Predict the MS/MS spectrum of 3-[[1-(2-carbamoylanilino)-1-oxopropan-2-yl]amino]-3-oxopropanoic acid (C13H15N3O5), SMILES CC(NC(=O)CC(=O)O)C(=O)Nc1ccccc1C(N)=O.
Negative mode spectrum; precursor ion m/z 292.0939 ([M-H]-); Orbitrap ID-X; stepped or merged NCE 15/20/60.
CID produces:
- minor (up to 5%): 92.0503,206.0929
- intermediate (5 to 30%): 41.9982,135.0563,145.0407,248.1031
- dominant (over 30%): 117.0457,188.0826,230.0927
